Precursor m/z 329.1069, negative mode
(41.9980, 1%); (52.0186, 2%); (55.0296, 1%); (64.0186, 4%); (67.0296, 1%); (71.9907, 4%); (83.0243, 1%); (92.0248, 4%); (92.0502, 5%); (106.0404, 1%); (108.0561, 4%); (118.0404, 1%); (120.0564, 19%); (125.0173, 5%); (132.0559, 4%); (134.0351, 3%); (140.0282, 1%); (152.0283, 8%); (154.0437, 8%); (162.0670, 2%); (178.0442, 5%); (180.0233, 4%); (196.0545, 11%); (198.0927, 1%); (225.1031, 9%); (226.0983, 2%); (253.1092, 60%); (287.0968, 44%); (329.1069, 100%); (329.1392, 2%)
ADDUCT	[M-H]-
NEUTRAL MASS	330.1150
FORMULA	C16H18N4O2S
GROUPS	amide, thioether, benzene ring, pyrazole
SMILES	CC(=O)Nc1c2c(nn1CC(=O)NCc1ccccc1)CSC2
INSTRUMENT	Orbitrap ID-X
COLLISION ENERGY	stepped or merged NCE 20/30/60
